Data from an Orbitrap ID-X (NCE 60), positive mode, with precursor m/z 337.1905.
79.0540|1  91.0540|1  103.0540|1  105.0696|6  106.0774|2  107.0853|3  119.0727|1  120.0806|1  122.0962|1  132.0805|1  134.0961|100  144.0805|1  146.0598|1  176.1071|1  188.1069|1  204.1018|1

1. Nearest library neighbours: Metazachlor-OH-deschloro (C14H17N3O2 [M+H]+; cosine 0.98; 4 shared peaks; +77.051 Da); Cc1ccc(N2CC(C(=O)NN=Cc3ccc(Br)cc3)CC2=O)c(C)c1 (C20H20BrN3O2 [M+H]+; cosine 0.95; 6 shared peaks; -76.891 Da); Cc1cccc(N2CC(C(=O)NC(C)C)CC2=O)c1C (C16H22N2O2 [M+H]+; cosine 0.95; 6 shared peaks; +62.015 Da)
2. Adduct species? [M+H]+
3. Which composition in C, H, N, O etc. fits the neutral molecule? C21H24N2O2
4. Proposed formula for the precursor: C21H25N2O2+
5. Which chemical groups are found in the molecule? amide, lactam, benzene ring
6. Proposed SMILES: Cc1ccc(NC(=O)C2CC(=O)N(c3ccc(C)cc3C)C2)c(C)c1
7. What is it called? N,1-bis(2,4-dimethylphenyl)-5-oxopyrrolidine-3-carboxamide
